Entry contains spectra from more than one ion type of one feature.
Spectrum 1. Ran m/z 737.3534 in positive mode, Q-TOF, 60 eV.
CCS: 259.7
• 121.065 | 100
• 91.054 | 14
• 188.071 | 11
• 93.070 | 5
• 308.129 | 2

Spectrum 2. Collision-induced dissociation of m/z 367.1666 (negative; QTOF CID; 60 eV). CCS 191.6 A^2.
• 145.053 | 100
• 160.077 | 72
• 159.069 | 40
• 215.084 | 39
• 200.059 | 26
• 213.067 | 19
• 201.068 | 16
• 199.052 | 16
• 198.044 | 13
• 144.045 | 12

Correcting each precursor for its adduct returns 368.1731 from 737.3534 as [2M+H]+, 368.1739 from 367.1666 as [M-H]-.
Question: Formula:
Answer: C21H24N2O4
Question: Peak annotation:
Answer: from the [M-H]- precursor, 215.084 C12H11N2O2-; 200.059 C11H8N2O2-; 160.077 C10H10NO-; 159.069 C10H9NO-; 145.053 C9H7NO-
Question: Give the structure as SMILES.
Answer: COc1ccccc1CN(CCO)C(=O)c1ccc2c(c1)NC(=O)C2(C)C
